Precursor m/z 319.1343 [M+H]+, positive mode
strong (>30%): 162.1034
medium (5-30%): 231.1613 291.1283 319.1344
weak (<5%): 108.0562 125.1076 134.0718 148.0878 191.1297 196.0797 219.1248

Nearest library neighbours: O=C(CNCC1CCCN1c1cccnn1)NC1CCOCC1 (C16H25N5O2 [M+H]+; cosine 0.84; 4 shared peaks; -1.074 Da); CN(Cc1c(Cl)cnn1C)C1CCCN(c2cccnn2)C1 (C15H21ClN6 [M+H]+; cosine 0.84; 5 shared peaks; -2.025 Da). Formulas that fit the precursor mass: C12H25Cl2FN2O2 (-2.2 ppm), C14H18N6OS (+2.3 ppm), C12H20FN4O3P (+4.1 ppm), C8H18ClF3N8 (-7.8 ppm), C13H25F3OS2 (-9.0 ppm); 53 CHNOPSFCl formulas within 10 ppm. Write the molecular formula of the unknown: C14H18N6OS. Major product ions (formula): 191.1297 C10H15N4+; 162.1034 C9H12N3+; 134.0718 C7H8N3+. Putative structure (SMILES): c1ccnnc1N1CCCC1CN(C)C(=O)c1snnc1C. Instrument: Bruker timsTOF Pro 2. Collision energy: 20 eV. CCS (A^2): 173.4.
